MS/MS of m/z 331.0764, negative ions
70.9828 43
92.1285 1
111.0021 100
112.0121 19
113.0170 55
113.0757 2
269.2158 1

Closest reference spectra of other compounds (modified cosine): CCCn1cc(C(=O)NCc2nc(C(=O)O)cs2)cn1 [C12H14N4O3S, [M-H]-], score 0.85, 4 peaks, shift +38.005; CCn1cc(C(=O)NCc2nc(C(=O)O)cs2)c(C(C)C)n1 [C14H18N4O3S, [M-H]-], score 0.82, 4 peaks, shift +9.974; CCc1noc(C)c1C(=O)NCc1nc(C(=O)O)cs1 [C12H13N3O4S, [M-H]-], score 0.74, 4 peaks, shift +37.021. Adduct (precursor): [M-H]-. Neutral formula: C16H16N2O4S. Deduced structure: COc1ccccc1C1CC1C(=O)NCc1nc(C(=O)O)cs1. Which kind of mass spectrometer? Bruker timsTOF Pro 2. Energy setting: 60 eV. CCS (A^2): 188.5.
